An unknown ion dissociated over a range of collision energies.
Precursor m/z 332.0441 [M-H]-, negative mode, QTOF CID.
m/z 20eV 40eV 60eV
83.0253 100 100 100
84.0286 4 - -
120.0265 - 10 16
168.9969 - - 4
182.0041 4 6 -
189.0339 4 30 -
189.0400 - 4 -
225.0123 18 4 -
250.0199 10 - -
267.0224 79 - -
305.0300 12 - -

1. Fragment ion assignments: 267.0224 C11H7ClFN3O2-; 120.0265 C4H4F2NO-; 83.0253 C3H3N2O-
2. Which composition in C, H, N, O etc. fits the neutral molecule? C13H11ClF3N3O2
3. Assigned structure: c1(C(NC(=O)C(C)(F)F)c2ccc(Cl)c(F)c2)noc(C)n1
